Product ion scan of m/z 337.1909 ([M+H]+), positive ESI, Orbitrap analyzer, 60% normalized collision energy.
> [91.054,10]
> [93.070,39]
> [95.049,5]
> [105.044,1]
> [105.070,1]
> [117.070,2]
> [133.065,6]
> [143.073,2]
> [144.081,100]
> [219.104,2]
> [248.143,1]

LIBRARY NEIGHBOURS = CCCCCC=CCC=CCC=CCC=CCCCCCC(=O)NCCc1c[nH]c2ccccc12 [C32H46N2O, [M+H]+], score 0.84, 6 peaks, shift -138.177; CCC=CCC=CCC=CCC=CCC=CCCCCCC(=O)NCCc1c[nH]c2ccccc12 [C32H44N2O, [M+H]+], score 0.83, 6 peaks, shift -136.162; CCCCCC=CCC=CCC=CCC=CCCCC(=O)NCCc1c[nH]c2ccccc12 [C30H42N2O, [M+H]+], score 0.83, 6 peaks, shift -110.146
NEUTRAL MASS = 336.1838
FORMULA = C21H24N2O2
RDBE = 11
CLASS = Ibogan-type alkaloids
SMILES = CCC1=CC2CN3CCc4c([nH]c5ccccc45)C(C(=O)OC)(C2)C13
NAME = Catharanthine
REPORTED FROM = Catharanthus roseus, Tabernaemontana divaricata, among others
